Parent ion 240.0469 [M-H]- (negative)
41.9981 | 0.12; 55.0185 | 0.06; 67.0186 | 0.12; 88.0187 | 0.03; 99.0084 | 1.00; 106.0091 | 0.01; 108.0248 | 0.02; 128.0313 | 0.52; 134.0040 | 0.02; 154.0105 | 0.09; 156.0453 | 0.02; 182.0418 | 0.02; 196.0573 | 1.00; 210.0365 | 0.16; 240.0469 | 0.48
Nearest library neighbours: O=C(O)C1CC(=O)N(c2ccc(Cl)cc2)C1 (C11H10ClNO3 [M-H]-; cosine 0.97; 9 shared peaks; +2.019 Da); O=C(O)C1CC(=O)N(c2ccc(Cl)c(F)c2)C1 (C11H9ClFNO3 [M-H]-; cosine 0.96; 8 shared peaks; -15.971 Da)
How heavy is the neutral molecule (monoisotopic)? 241.0550
Possible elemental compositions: C5H10F2N5O2P (+0.7 ppm), C8H14Cl2FN3 (-2.9 ppm), C11H9F2NO3 (-3.6 ppm); 11 CHNOPSFCl formulas within 5 ppm
Identify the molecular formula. C11H9F2NO3
Neutral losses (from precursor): CH2O (formaldehyde) to 210.0365; CO2 (carbon dioxide) to 196.0573
What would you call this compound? 1-(3,4-difluorophenyl)-5-oxopyrrolidine-3-carboxylic acid
Which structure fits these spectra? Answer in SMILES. O=C(O)C1CC(=O)N(c2ccc(F)c(F)c2)C1
Which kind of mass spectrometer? Orbitrap ID-X
Energy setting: NCE 20/30/60 merged
